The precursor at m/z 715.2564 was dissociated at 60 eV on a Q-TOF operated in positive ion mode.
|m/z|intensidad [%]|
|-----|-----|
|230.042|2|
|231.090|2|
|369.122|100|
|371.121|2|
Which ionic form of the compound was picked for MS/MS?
[2M+Na]+
Determine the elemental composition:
C18H19FN2O4
What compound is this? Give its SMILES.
CN(Cc1ccc(F)cc1)C(=O)NCCOc1ccc2c(c1)OCO2
